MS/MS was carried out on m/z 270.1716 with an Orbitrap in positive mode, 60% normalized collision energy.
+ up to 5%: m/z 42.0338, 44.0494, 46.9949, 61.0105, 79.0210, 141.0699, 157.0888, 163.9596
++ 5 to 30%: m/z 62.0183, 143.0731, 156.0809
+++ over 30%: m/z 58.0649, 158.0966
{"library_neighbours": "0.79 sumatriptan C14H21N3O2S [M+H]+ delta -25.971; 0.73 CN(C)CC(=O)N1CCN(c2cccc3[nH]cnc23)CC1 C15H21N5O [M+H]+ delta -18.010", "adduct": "[M+H]+", "formula": "C15H19N5", "fragments": "158.0966 C11H12N+; 156.0809 C11H10N+; 58.0649 C3H8N+", "diagnostic_ions": "58.0649 = dimethyliminium", "class": "Indoles and derivatives / Tryptamines and derivatives", "smiles": "CN(C)CCc1c[nH]c2ccc(Cn3cncn3)cc12", "name": "rizatriptan"}
